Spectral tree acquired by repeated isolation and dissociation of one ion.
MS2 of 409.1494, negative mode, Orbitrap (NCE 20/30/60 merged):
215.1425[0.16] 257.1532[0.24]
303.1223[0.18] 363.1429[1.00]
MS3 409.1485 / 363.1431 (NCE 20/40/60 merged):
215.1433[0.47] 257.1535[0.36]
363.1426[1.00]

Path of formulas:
C20H25O9-, minus CH2O2 gives C19H23O7-
- State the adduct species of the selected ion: [M+HCOO]-
- What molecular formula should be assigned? C19H24O7
- Library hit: Gibberellin A79
- SMILES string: C=C1CC23CC1CCC2C12OC(=O)C(C)(C(O)C(O)C1O)C2C3C(=O)O
